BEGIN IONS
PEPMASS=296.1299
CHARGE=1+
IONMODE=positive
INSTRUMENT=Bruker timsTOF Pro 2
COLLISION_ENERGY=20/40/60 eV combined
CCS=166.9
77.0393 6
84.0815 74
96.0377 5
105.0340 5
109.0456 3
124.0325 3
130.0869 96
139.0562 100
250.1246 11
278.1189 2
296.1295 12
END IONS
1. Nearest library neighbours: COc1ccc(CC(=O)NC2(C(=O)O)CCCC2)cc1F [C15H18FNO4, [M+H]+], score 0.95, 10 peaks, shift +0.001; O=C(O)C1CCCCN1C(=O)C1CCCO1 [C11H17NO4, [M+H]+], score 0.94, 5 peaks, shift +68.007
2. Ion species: [M+H]+
3. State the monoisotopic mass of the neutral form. 295.1220
4. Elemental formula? C15H18FNO4
5. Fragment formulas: 139.0562 C8H8FO+, 130.0869 C6H12NO2+, 84.0815 C5H10N+
6. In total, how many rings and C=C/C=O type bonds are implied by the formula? 7
7. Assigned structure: OC(=O)C1CCCCN1C(=O)Cc1ccc(OC)c(F)c1
